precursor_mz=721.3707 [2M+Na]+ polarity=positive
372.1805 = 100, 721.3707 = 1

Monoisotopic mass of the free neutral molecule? 349.1903
Determine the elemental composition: C20H23N5O
MS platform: Bruker timsTOF Pro 2
Which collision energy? stepped 20/40/60 eV
Collision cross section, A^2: 254.0
